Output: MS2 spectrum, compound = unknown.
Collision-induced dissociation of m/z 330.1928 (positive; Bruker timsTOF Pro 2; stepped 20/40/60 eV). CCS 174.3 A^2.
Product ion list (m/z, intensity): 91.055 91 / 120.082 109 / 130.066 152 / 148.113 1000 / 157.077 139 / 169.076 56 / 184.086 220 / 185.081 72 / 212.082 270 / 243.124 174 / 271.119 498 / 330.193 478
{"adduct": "[M+H]+", "precursor_ion": "C17H24N5O2+", "fragments": "271.119 C14H15N4O2+, 243.124 C13H15N4O+, 212.082 C12H10N3O+, 184.086 C11H10N3+, 157.077 C10H9N2+, 148.113 C10H14N+, 130.066 C9H8N+, 120.082 C8H10N+", "diagnostic_ions": "91.055 = benzyl/tropylium", "formula": "C17H23N5O2", "rdbe": "9", "smiles": "n1(CC(=O)NC)cc(NC(=O)C(c2ccccc2)N(C)CC)cn1"}
